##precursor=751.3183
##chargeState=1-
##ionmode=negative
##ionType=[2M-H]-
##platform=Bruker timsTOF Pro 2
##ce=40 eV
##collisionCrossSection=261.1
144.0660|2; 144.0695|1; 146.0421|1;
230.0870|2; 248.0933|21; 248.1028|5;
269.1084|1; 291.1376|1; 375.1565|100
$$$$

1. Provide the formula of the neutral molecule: C19H24N2O6
2. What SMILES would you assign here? COc1ccc(CN2CC(C(=O)N3CCOC(CC(=O)O)C3)CC2=O)cc1
3. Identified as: 2-(4-{1-[(4-methoxyphenyl)methyl]-5-oxopyrrolidine-3-carbonyl}morpholin-2-yl)acetic acid
